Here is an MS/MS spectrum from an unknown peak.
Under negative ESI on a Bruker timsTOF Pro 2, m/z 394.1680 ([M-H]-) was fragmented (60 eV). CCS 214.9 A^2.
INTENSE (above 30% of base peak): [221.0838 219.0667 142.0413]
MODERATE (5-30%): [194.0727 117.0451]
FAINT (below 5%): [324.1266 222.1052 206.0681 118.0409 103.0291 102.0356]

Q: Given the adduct [M-H]-, what is the neutral mass? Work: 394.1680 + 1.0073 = 395.1753 Da.
Against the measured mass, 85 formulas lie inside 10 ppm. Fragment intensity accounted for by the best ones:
C21H22FN5O2 -1.2 ppm, 100%
C24H21N5O +1.7 ppm, 100%
C20H26FNO6 +2.2 ppm, 100%
C22H26N3O2P -2.5 ppm, 100%
Tied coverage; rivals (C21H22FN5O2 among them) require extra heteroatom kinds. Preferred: C24H21N5O, +1.7 ppm, RDBE 17.
Annotated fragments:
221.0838 C13H9N4-, loss of C11H11NO
219.0667 C13H7N4-, loss of C11H13NO
142.0413 C8H4N3-, loss of C16H16N2O
117.0451 C7H5N2-, loss of C17H15N3O
Putative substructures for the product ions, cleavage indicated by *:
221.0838 *Nc1nc(-c2ccncc2)nc2ccccc12
219.0667 *Nc1nc(-c2ccncc2)nc2ccccc12
142.0413 *Nc1nc(*)nc2ccccc12
117.0451 *NCc1cccc(N*)c1
Answer: C24H21N5O, O=C(Nc1cccc(CNc2nc(-c3ccncc3)nc3ccccc23)c1)C1CC1
